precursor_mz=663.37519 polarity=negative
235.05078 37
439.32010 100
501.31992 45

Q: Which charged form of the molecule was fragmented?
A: [M-H]-
Q: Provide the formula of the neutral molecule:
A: C36H56O11
Q: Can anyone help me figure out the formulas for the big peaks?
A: 501.31992 C30H45O6-; 439.32010 C29H43O3-
Q: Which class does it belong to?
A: Lipids and lipid-like molecules > Prenol lipids > Triterpenoids
Q: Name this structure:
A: Ilexhainanoside D
Q: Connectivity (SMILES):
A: CC1(C)CCC2(C(=O)OC3OC(CO)C(O)C(O)C3O)CCC3(C)C(=CCC4C5(C)CCC(O)C(C)(C(=O)O)C5CCC43C)C2C1O
Q: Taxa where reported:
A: Ilex hainanensis
Q: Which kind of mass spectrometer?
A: Orbitrap ID-X
Q: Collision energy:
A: NCE 45
